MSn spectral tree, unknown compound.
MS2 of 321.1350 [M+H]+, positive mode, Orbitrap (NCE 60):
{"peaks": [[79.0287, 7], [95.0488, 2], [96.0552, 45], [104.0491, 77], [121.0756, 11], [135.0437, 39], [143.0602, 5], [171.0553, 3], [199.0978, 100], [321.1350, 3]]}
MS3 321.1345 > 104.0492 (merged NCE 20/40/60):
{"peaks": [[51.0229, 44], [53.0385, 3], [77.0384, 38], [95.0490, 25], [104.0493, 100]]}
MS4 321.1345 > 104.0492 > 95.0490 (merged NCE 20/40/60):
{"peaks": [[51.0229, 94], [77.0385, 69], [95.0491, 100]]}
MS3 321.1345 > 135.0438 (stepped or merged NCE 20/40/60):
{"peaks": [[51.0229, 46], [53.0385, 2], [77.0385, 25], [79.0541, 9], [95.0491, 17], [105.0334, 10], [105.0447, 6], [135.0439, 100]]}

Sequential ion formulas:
C18H17N4O2+ -(C10H10N4)-> C8H7O2+
1. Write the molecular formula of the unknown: C18H16N4O2
2. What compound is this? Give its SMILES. Nc1nc(-c2ccccc2)nc(N)c1Cc1ccc2c(c1)OCO2
3. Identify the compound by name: 6-amino-5-(1,3-benzodioxol-5-ylmethyl)-2-phenyl-4-pyrimidinylamine
